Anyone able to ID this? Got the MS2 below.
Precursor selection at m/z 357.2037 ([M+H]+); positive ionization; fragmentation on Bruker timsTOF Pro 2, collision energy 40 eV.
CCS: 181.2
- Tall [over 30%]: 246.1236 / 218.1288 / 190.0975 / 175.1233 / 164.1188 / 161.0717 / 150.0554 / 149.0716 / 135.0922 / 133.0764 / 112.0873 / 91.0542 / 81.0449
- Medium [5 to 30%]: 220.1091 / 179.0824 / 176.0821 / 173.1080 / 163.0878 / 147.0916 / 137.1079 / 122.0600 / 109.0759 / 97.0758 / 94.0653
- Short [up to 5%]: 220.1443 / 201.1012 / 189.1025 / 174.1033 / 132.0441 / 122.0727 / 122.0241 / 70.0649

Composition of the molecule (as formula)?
C18H24N6O2
Which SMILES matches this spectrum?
Cn1ncc(C2C(C(=O)N(C)Cc3cc[nH]n3)CC(=O)N2C2CC2)c1C
